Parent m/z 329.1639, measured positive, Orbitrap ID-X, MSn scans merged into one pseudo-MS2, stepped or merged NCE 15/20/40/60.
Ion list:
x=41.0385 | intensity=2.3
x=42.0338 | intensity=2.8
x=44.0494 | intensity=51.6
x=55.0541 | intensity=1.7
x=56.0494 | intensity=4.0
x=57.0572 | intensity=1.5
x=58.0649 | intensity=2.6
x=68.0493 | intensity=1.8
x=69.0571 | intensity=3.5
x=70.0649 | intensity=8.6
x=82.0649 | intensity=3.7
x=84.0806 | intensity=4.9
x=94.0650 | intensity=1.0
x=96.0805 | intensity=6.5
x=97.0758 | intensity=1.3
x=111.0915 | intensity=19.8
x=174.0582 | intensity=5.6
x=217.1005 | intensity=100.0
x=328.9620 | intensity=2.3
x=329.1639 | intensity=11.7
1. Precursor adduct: [M+H]+
2. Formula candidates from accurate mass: C12H26F2N4S2 (-0.2 ppm), C14H24N4O3S (-0.9 ppm), C14H30ClO4P (-1.2 ppm), C9H25ClN8OS (+1.7 ppm); 20 CHNOPSFCl formulas within 5 ppm
3. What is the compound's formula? C14H24N4O3S
4. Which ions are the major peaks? 217.1005 C9H17N2O2S+; 174.0582 C7H12NO2S+; 111.0915 C6H11N2+; 96.0805 C6H10N+; 84.0806 C5H10N+; 70.0649 C4H8N+; 56.0494 C3H6N+; 44.0494 C2H6N+
5. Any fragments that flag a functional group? 84.0806 = tetrahydropyridinium (piperidine type)
6. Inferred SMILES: CC(C)c1noc(CN2CCC(NS(=O)(=O)C3CC3)CC2)n1
